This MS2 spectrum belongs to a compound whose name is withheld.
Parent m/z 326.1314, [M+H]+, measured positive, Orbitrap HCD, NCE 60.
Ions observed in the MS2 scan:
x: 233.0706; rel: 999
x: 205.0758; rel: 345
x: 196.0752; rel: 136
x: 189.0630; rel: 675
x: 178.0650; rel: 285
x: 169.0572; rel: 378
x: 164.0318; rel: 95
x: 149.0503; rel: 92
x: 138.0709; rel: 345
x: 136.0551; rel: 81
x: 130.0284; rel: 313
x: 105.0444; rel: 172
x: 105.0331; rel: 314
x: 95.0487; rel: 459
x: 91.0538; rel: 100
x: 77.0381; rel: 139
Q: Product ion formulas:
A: 105.0331 C7H5O+, 95.0487 C6H7O+, 91.0538 C7H7+, 77.0381 C6H5+
Q: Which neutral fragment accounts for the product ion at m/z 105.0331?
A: C11H15N3S
Q: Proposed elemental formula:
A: C18H19N3OS
Q: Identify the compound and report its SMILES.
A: c1cc(NC(=S)NCCc2c[nH]c3ccccc23)ccc1OC
